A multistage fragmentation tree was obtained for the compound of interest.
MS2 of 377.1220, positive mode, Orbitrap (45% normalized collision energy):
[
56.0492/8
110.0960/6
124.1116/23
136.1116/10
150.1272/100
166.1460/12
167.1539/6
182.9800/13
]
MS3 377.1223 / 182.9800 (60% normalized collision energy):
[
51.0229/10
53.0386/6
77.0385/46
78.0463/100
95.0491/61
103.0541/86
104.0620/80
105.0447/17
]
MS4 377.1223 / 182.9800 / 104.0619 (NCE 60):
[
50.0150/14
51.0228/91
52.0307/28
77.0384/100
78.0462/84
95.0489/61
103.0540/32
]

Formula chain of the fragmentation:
C19H26BrN2O+, minus C11H18N2O gives C8H8Br+, minus Br gives C8H8+
What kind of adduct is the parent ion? [M+H]+
Predicted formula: C19H25BrN2O
Proposed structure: C1C2CCCC2CN1C1CN(C(=O)CCc2ccccc2Br)C1
